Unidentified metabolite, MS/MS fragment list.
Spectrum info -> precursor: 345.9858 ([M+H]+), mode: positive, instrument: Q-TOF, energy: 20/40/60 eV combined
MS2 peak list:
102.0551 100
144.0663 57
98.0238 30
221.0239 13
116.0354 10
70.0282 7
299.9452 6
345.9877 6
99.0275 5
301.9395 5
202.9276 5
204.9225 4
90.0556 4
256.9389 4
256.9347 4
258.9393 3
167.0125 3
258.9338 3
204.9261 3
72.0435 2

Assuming [M+H]+, subtracting the adduct gives 345.9858 - 1.0073 = 344.9785 Da for the neutral.
Allowing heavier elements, C11H12BrN3O3S fits at +0.7 ppm (RDBE 7).
Interpreting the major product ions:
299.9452 C9H7BrN3O2S+, loss of ethanol (C2H6O)
256.9389 C8H6BrN2OS+, loss of C3H7NO2
202.9276 C5H4BrN2S+, loss of C6H9NO3
102.0551 C4H8NO2+, loss of C7H5BrN2OS
98.0238 C4H4NO2+, loss of C7H9BrN2OS
90.0556 C3H8NO2+, loss of C8H5BrN2OS
70.0282 C3H4NO+, loss of C8H9BrN2O2S
The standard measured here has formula C11H12BrN3O3S and structure C(CNC(=O)OCC)c1nc(-c2cc(Br)cs2)no1.
